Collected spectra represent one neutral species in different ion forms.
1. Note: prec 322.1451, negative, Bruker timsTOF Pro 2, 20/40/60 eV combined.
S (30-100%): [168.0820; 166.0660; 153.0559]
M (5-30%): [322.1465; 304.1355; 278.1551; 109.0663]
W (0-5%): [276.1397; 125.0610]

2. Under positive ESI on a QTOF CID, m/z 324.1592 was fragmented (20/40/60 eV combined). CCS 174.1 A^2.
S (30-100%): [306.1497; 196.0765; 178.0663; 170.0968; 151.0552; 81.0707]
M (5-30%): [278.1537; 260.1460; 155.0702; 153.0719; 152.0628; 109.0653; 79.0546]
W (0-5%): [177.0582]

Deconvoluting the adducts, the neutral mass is 323.1524 from 322.1451 as [M-H]-; 323.1519 from 324.1592 as [M+H]+.
1. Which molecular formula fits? C20H21NO3
2. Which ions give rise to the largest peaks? from the [M-H]- precursor, 304.1355 C20H18NO2-; 168.0820 C12H10N-; 166.0660 C12H8N-; 153.0559 C8H9O3-; 109.0663 C7H9O-
3. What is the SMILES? C1CCC(C(=O)Nc2ccccc2-c2ccccc2)C(C(=O)O)C1
